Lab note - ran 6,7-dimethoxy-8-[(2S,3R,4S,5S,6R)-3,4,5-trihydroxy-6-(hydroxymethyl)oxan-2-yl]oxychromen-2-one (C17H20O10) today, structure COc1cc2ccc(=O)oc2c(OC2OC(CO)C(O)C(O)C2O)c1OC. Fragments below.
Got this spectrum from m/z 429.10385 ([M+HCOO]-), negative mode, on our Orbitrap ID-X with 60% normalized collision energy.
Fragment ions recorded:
# MZ	Int.	ion
44.99806	84	CHO2-
163.00386	2
190.99835	100
192.00629	5
206.02170	23	C10H6O5-
